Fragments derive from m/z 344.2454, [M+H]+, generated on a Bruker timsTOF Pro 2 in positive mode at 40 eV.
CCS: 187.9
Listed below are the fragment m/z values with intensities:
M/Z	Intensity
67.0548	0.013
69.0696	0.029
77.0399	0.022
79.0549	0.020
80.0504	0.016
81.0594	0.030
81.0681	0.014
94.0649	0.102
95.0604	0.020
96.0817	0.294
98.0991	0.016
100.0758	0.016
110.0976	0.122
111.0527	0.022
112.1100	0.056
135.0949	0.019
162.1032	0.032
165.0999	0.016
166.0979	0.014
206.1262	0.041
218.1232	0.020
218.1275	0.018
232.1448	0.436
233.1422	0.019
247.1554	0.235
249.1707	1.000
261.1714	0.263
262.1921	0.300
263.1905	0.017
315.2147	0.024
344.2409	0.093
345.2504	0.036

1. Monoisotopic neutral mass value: 343.2372
2. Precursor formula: C19H30N5O+
3. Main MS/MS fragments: 261.1714 C14H21N4O+, 249.1707 C13H21N4O+, 247.1554 C13H19N4O+, 232.1448 C13H18N3O+, 96.0817 C6H10N+
4. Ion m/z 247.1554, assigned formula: C13H19N4O+
5. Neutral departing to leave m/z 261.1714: C5H9N
6. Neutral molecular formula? C19H29N5O
7. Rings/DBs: 8
8. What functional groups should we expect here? secondary amine; tertiary amine; aniline nitrogen; piperidine; morpholine; pyrrolidine; pyrimidine
9. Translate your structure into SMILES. c1cc(N2CCOCC2)nc(C2CCN(CC34CNCC3C4)CC2)n1
